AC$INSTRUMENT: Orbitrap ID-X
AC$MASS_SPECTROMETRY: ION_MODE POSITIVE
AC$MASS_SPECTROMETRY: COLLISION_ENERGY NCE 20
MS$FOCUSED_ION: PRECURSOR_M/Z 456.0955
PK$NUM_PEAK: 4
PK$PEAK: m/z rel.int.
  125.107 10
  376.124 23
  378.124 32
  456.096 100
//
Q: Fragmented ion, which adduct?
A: [M+H]+
Q: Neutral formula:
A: C20H20ClF2N3O3S
Q: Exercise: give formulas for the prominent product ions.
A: 125.107 C7H13N2+
Q: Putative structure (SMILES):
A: c1(S(=O)(=O)Nc2ccccc2F)cc(C(=O)N2CCN3CCCC3C2)c(Cl)cc1F
